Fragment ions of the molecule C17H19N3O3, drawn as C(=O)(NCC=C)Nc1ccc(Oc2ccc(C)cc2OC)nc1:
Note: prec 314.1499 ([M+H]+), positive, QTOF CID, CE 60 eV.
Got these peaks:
peak 225.0663 1000 | peak 91.0545 908 | peak 122.0730 642 |
peak 107.0497 371 | peak 92.0619 364 | peak 77.0386 344 |
peak 121.0650 255 | peak 79.0541 230 | peak 81.0447 187 |
peak 199.0874 157 | peak 119.0243 141 | peak 123.0445 97 |
peak 185.0716 94 | peak 171.0574 77 | peak 241.0614 69 |
peak 105.0340 62
